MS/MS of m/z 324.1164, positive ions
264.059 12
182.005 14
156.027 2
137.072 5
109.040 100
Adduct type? [M+H]+
Monoisotopic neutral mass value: 323.1081
Candidate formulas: C10H13N9O4 (+0.2 ppm), C13H20F2NO4P (-2.1 ppm), C15H15F2N3O3 (+3.0 ppm), C10H13F4N7O (-8.2 ppm), C10H18FN5O4S (+8.6 ppm); 54 CHNOPSFCl formulas within 10 ppm
Q: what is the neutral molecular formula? C15H15F2N3O3
Fragment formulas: 264.059 C12H8F2N3O2+; 182.005 C8H2F2NO2+; 109.040 C5H5N2O+
Can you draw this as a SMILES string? CCn1nc(C)cc1C(=O)Nc1cc(F)c(F)cc1C(=O)OC
Instrument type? Bruker timsTOF Pro 2
CE: 40 eV
Collision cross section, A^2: 174.7
